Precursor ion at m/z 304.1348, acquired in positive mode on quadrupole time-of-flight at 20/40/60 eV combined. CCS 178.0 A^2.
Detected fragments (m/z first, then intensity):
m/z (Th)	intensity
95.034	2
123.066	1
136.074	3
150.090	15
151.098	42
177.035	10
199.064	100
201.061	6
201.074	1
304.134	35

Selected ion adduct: [M+Na]+
Determine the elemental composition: C15H23NO2S
Candidate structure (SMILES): Cc1cccc(CS(=O)C(C)C(=O)NC(C)(C)C)c1
